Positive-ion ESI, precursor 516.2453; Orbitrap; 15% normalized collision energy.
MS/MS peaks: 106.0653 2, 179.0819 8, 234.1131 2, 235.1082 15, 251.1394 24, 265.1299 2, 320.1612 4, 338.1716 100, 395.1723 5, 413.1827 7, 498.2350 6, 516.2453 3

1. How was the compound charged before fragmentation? [M+H]+
2. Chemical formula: C25H33N5O7
3. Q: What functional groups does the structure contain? carboxylic acid; amide; alcohol; benzene ring
4. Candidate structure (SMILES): CCC(NC(=O)CC(NC(=O)C(CO)NC(=O)C(CC)NC(=O)c1ccc[nH]1)c1ccccc1)C(=O)O
5. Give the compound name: Asterinin D
